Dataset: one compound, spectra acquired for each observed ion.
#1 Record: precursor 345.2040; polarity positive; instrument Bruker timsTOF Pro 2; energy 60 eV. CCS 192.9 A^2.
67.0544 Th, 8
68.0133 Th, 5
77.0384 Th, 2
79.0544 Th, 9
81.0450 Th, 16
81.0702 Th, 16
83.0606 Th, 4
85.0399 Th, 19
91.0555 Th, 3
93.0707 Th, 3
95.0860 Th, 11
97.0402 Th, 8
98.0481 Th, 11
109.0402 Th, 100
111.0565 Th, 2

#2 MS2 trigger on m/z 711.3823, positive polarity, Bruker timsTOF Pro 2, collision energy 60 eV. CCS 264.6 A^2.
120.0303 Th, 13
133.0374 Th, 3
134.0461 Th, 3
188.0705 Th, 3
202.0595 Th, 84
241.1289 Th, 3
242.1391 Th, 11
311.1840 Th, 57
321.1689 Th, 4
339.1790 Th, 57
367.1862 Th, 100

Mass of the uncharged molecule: 344.1967 from 345.2040 as [M+H]+; 344.1965 from 711.3823 as [2M+Na]+.
Which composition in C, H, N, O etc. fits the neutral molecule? C17H24N6O2. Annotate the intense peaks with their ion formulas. from the [M+H]+ precursor, 109.0402 C5H5N2O+, 95.0860 C7H11+, 85.0399 C3H5N2O+, 81.0702 C6H9+, 81.0450 C4H5N2+. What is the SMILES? o1c(C)nnc1Cn1nnc(C(=O)NCCC2CC3CCC2C3)c1C.
